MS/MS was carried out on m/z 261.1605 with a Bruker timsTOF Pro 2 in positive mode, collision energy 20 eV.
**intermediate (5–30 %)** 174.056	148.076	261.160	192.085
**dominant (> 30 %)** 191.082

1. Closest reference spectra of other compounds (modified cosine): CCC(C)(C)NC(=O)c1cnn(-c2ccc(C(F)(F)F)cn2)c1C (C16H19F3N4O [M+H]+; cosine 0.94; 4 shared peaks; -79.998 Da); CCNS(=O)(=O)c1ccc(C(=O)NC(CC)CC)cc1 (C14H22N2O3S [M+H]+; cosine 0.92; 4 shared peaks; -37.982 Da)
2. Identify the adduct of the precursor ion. [M+H]+
3. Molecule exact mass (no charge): 260.1525
4. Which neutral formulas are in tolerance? C15H20N2O2 (+2.9 ppm), C13H25O3P (-3.5 ppm), C14H25ClO2 (-4.2 ppm), C10H21ClN6 (+6.2 ppm), C8H17FN8O (+8.8 ppm); 8 CHNOPSFCl formulas within 10 ppm
5. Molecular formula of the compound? C15H20N2O2
6. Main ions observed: 191.082 C10H11N2O2+, 174.056 C10H8NO2+, 148.076 C9H10NO+
7. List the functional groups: amide, lactam, benzene ring
8. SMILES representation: CCC(C)(C)NC(=O)c1ccc2c(c1)CCC(=O)N2
